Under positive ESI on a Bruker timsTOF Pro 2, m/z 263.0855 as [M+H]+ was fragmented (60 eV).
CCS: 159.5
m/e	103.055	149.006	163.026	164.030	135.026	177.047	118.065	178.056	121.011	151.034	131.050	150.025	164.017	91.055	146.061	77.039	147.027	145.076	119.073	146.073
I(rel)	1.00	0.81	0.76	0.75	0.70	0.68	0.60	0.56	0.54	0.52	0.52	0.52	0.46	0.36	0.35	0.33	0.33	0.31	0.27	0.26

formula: C13H14N2O2S
fragments: 178.056 C9H10N2S+, 177.047 C9H9N2S+, 91.055 C7H7+
smiles: c1(-c2nc(NC(C)=O)sc2C)ccc(OC)cc1
